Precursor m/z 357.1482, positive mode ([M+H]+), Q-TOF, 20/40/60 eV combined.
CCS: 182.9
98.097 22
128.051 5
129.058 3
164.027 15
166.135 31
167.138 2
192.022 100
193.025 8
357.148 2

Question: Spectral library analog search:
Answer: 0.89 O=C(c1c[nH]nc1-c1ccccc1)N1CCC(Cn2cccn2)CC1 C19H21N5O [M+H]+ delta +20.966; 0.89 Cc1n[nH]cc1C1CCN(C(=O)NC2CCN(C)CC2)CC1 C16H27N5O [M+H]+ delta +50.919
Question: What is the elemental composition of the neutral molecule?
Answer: C19H21ClN4O
Question: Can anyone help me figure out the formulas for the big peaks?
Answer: 192.022 C10H7ClNO+, 166.135 C9H16N3+, 164.027 C9H7ClN+, 128.051 C9H6N+, 98.097 C6H12N+
Question: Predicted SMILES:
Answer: Cc1[nH]c2ccc(Cl)cc2c1C(=O)N1CCC(Cn2cccn2)CC1
